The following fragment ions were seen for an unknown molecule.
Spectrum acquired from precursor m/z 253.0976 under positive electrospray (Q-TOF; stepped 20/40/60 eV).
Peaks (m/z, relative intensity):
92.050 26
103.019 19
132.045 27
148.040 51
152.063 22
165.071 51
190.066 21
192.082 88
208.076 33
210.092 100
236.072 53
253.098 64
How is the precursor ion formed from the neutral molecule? [M+H-CH3OH]+
Assigned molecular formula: C16H16N2O3
Annotation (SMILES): COCc1cccc(NC(=O)c2cccc(C(N)=O)c2)c1
